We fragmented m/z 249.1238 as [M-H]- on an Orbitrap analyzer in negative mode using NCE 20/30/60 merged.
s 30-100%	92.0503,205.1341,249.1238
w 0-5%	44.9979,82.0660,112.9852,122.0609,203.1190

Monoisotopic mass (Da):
250.1317
Formula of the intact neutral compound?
C13H18N2O3
Assigned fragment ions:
205.1341 C12H17N2O-, 122.0609 C7H8NO-, 92.0503 C6H6N-
Deduced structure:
Cc1cncc(C(=O)NC(CC(C)C)C(=O)O)c1
Identify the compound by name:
(2R)-4-methyl-2-[(5-methylpyridin-3-yl)formamido]pentanoic acid
